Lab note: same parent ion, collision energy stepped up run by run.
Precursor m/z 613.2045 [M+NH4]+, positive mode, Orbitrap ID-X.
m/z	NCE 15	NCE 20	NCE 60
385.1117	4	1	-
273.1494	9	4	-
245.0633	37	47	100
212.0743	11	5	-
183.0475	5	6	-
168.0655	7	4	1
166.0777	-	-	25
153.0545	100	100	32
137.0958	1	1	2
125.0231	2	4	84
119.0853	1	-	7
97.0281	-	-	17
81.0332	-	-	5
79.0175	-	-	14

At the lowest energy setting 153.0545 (C8H9O3+) is the base peak; at the highest, 245.0633 (C14H13O2S+) is.
- MS2 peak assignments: 245.0633 C14H13O2S+, 212.0743 C10H14NO2S+, 166.0777 C13H10+, 153.0545 C8H9O3+, 125.0231 C6H5O3+, 97.0281 C5H5O2+, 79.0175 C5H3O+
- From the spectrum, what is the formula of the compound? C31H33NO7S2
- Compound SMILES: CCOC(=O)c1ccc(CN(Cc2ccc(-c3cccc(S(C)(=O)=O)c3)cc2)S(=O)(=O)c2c(C)cc(C)cc2C)o1
